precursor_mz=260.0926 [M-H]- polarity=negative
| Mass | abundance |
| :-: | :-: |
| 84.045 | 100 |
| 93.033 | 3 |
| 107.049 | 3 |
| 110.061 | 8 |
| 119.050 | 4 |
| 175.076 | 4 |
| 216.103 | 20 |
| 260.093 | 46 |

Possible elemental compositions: C14H15NO4 (-0.9 ppm), C6H17ClFN5O3 (-2.0 ppm), C15H16FNS (+4.3 ppm); 18 CHNOPSFCl formulas within 10 ppm. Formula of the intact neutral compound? C14H15NO4. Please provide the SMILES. O=C(O)C1(C(=O)NC2COc3ccccc3C2)CC1. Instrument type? Bruker timsTOF Pro 2. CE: stepped 20/40/60 eV. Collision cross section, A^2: 174.3.
